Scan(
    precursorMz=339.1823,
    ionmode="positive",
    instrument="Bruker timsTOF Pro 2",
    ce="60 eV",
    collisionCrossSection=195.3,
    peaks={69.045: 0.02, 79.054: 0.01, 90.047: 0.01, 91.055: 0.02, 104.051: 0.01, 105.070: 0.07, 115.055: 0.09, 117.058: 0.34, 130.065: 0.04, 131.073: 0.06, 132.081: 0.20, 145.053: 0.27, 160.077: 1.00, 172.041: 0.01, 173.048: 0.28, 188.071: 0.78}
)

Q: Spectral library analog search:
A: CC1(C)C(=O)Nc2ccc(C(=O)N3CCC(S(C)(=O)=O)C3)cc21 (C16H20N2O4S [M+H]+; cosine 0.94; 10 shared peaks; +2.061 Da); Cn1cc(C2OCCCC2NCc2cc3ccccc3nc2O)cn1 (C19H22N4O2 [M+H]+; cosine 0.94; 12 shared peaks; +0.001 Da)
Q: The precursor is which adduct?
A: [M+H]+
Q: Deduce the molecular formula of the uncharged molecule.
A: C19H22N4O2
Q: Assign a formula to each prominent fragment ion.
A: 188.071 C11H10NO2+; 160.077 C10H10NO+; 117.058 C8H7N+
Q: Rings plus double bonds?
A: 11
Q: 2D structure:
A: CC1(C)C(=O)Nc2ccc(C(=O)N3CCC(n4ccnc4)CC3)cc21
Q: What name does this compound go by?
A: 5-[4-(1H-imidazol-1-yl)piperidine-1-carbonyl]-3,3-dimethyl-2,3-dihydro-1H-indol-2-one
